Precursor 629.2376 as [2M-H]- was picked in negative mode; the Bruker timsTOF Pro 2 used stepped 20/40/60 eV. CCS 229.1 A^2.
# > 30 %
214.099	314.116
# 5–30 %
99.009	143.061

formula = C16H17N3O4
smiles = CCNC(=O)c1cc(NC(=O)CCC(=O)O)nc2ccccc12
